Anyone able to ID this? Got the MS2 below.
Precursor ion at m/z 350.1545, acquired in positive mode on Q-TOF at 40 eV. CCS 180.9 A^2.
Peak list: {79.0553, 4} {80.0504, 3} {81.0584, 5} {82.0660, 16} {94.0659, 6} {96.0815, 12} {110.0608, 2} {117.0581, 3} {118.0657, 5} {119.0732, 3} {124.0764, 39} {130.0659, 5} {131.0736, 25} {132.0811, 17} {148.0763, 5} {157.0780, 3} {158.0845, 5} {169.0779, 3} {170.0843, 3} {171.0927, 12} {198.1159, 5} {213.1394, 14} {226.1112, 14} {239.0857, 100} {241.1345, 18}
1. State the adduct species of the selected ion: [M+H]+
2. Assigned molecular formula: C17H23N3O3S
3. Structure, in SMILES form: CC(C)c1cnc(CN2CCc3ccc(S(=O)(=O)N(C)C)cc32)o1
4. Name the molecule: N,N-dimethyl-1-{[5-(propan-2-yl)-1,3-oxazol-2-yl]methyl}-2,3-dihydro-1H-indole-6-sulfonamide
